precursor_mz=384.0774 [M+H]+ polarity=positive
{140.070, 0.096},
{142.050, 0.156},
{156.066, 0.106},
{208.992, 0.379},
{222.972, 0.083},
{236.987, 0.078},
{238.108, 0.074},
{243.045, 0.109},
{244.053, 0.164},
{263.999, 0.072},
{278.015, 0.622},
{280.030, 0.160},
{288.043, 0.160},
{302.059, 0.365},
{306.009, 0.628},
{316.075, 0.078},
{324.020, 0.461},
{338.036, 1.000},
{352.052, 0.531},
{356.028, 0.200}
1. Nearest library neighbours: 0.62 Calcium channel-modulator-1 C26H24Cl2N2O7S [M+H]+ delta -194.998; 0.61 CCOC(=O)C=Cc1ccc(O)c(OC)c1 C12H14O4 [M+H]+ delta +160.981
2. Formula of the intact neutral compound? C18H19Cl2NO4
3. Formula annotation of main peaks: 338.036 C16H14Cl2NO3+; 306.009 C15H10Cl2NO2+; 278.015 C14H10Cl2NO+
4. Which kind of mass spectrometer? Orbitrap ID-X
5. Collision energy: NCE 30
